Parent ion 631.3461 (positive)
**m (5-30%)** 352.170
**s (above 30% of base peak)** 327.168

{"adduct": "[2M+Na]+", "formula": "C17H24N2O3", "precursor_ion": "C34H48N4NaO6+", "instrument": "Bruker timsTOF Pro 2", "collision_energy": "40 eV", "ccs": "236.7"}
